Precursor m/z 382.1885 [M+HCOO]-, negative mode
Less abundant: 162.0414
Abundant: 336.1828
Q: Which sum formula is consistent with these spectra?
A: C19H23N5O
Q: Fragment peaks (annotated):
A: 336.1828 C19H22N5O-, 162.0414 C6H4N5O-
Q: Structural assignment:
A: c1(C)cc(C)ccc1C1(CNc2nc3[nH]ncc3c(=O)[nH]2)CCCC1
Q: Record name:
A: 6-({[1-(2,4-dimethylphenyl)cyclopentyl]methyl}amino)-1H,4H,7H-pyrazolo[3,4-d]pyrimidin-4-one
Q: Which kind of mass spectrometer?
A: Orbitrap ID-X
Q: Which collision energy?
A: merged NCE 15/20/60
